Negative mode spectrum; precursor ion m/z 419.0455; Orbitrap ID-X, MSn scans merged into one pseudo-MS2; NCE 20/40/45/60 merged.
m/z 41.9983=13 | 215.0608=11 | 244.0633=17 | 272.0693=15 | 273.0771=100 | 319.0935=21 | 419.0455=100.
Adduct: [M-H]-
Neutral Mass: 420.0545
Formula: C22H14Cl2N4O
Precursor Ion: C22H13Cl2N4O-
Smiles: c1cc(-c2n[nH]c3ccc(NC(=O)c4c(Cl)cccc4Cl)cc23)cc2cc[nH]c12
Name: MD2-TLR4-IN-1
